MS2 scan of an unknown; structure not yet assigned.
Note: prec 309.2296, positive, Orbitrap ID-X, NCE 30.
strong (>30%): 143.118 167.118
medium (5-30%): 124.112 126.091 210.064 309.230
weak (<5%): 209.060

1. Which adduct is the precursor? [M+H]+
2. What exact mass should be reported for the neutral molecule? 308.2212
3. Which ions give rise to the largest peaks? 167.118 C9H15N2O+, 143.118 C7H15N2O+, 126.091 C7H12NO+, 124.112 C8H14N+
4. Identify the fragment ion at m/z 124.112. C8H14N+
5. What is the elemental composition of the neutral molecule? C16H28N4O2
6. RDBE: 5
7. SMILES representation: NC(=O)CC1CCN(C(=O)NC2CCN(C3CC3)CC2)CC1
